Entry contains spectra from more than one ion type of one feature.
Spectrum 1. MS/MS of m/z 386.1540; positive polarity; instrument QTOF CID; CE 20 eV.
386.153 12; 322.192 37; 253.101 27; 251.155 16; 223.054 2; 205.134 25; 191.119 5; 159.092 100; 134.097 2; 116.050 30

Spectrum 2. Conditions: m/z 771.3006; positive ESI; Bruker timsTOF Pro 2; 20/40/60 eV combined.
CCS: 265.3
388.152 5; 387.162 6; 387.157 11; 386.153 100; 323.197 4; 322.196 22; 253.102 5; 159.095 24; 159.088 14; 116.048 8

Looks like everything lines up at 385.1467 from 386.1540 as [M+H]+, 385.1467 from 771.3006 as [2M+H]+ neutral.
1. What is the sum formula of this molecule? C20H23N3O3S
2. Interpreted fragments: from the [2M+H]+ precursor, 386.153 C20H24N3O3S+, 116.048 C8H6N+
3. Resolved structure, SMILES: c1(C)cc(C)cc(C)c1NC(=O)CN(C)S(=O)(=O)Cc1ccc(C#N)cc1
